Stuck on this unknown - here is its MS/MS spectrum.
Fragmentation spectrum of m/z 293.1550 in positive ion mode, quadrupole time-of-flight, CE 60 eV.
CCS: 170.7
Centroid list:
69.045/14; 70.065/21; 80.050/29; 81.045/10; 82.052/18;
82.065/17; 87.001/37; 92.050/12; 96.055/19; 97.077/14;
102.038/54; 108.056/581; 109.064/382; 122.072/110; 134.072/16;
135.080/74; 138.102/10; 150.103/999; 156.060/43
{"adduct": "[M+H]+", "neutral_mass": "292.1470", "precursor_ion": "C13H21N6S+", "fragments": "150.103 C8H12N3+; 135.080 C7H9N3+; 122.072 C6H8N3+; 109.064 C5H7N3+; 108.056 C5H6N3+", "formula": "C13H20N6S", "rdbe": "7", "groups": "aniline nitrogen", "smiles": "CC(C)c1nsc(NCCc2nnc3n2CCCC3)n1"}
